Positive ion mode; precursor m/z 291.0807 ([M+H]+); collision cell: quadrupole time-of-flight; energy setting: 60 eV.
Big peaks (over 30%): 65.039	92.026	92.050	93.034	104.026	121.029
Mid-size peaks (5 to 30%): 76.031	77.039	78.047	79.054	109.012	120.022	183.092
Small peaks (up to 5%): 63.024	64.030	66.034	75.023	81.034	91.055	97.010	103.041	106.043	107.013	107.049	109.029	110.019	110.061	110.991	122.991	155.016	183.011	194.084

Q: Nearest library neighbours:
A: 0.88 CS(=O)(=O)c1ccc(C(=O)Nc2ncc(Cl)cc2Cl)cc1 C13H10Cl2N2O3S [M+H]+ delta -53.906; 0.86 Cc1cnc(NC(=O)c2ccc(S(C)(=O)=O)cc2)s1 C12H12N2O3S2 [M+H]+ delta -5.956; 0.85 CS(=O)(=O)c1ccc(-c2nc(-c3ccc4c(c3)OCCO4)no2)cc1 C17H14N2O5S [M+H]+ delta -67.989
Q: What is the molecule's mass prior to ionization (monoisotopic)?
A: 290.0725
Q: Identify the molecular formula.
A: C14H14N2O3S
Q: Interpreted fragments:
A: 104.026 C7H4O+; 92.050 C6H6N+; 78.047 C6H6+; 77.039 C6H5+; 76.031 C6H4+
Q: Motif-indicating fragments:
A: 77.039 = phenyl
Q: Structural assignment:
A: Cc1cccc(NC(=O)c2ccc(S(C)(=O)=O)cc2)n1
Q: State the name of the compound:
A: 4-methanesulfonyl-N-(6-methylpyridin-2-yl)benzamide
